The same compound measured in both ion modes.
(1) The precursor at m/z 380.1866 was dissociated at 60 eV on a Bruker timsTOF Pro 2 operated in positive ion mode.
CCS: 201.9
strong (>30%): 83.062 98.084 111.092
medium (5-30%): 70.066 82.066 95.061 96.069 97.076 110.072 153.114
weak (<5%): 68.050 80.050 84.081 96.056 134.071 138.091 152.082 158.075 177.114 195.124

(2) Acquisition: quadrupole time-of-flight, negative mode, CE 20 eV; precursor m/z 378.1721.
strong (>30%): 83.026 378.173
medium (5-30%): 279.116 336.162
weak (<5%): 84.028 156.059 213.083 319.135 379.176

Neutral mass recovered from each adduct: 379.1793 from 380.1866 as [M+H]+, 379.1794 from 378.1721 as [M-H]-.
1. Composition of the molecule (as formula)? C16H25N7O2S
2. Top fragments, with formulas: from the [M+H]+ precursor, 111.092 C6H11N2+, 98.084 C5H10N2+, 97.076 C5H9N2+, 83.062 C4H7N2+, 82.066 C5H8N+
3. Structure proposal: CCCCc1nnc(NC(=O)CN2CCN(Cc3noc(C)n3)CC2)s1
